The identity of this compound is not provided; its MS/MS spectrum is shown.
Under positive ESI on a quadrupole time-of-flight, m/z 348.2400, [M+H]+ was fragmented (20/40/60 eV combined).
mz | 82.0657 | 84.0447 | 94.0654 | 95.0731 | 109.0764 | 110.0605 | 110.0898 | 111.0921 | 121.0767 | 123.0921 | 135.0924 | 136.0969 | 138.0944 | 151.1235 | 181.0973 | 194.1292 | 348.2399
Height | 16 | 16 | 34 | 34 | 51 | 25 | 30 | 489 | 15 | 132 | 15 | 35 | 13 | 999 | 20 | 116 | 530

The [M+H]+ assignment implies a neutral mass of 348.2400 - 1.0073 = 347.2327 Da.
Within 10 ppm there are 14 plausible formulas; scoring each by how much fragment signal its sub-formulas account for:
C15H30FN5O3 -1.6 ppm, 89%
C18H29N5O2 +1.7 ppm, 95%
C13H27F2N9 -8.7 ppm, 88%
C16H28F3N5 +8.8 ppm, 88%
C23H29N3 -9.9 ppm, 88%
Of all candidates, C18H29N5O2 explains the product ions best (+1.7 ppm, RDBE 7).
Which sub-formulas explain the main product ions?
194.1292 C10H16N3O+, loss of C8H14N2O
151.1235 C9H15N2+, loss of C9H15N3O2
123.0921 C7H11N2+, loss of C11H19N3O2
111.0921 C6H11N2+, loss of C12H19N3O2
109.0764 C6H9N2+, loss of C12H21N3O2
95.0731 C6H9N+, loss of C12H21N4O2
94.0654 C6H8N+, loss of C12H22N4O2
Substructure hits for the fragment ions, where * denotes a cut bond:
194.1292 *C(=O)NC(CC)c1c(C)nn(C)c1C
151.1235 *C(CC)c1c(C)nn(C)c1C
123.0921 *C(*)c1c(C)nn(C)c1C
111.0921 *c1c(C)nn(C)c1C
We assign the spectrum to 3-[(3,5-diethyl-1,2-oxazol-4-yl)methyl]-1-[1-(1,3,5-trimethyl-1H-pyrazol-4-yl)propyl]urea, formula C18H29N5O2, SMILES CCc1noc(CC)c1CNC(=O)NC(CC)c1c(C)nn(C)c1C.
